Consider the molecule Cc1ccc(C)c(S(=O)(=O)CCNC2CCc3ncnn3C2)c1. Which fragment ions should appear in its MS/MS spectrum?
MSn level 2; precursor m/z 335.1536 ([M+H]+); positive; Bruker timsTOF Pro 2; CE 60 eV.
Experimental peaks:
122.0718 100
96.0556 55
105.0704 41
82.0654 40
68.0496 26
80.0497 21
120.0556 18
95.0603 12
91.0545 12
78.0339 12
83.0482 11
79.0542 11
103.0548 9
107.0480 8
77.0388 7
84.0810 7
